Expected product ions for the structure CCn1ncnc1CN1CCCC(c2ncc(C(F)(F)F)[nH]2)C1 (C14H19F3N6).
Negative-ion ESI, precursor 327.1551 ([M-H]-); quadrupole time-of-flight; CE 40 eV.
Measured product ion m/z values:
327.1543 = 81.9; 230.0911 = 100.0; 218.0912 = 25.8; 216.0752 = 5.5; 203.0808 = 2.2; 188.0563 = 4.2; 187.0490 = 4.6; 174.0406 = 7.2; 161.0335 = 69.3; 148.0246 = 7.1
Collision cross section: 180.6
